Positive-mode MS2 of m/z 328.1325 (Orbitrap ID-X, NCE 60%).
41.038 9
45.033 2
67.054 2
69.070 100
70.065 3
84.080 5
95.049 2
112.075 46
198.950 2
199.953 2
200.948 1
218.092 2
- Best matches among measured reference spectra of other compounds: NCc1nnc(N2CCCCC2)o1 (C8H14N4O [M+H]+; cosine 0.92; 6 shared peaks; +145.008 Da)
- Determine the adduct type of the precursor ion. [M+H]+
- Neutral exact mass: 327.1253
- What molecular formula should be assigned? C14H21N3O4S
- what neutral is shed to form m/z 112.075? C8H12N2O3S
- Structure, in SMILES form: CN(C)S(=O)(=O)Nc1cccc(OC(=O)N2CCCCC2)c1
